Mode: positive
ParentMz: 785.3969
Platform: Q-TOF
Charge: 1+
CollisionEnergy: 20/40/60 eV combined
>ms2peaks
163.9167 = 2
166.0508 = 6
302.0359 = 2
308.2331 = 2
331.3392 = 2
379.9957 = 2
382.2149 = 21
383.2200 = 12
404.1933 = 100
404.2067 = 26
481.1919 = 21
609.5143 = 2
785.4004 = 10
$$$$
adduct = [2M+Na]+
formula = C22H27N3O3
smiles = Cc1cc(O)cc(=O)n1CC(=O)N1CCC2(CCN(Cc3ccccc3)C2)C1
